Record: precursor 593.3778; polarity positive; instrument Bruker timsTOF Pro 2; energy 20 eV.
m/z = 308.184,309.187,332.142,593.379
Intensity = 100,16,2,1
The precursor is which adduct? [2M+Na]+
Assigned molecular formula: C15H27NO4
